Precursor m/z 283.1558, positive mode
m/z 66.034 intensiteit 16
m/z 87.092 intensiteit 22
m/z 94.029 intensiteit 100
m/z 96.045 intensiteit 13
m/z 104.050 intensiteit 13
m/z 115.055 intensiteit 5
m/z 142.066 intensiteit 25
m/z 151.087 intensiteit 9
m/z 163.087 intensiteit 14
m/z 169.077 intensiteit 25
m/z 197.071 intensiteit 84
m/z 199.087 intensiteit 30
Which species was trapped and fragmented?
[M+H]+
Neutral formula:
C16H18N4O
Main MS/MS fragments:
199.087 C12H11N2O+; 197.071 C12H9N2O+; 169.077 C11H9N2+; 94.029 C5H4NO+; 87.092 C4H11N2+
Putative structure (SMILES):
N1(C(=O)c2cnc(-c3ccccc3)nc2C)CCNCC1
Which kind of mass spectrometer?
Bruker timsTOF Pro 2
Which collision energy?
40 eV
CCS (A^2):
170.5
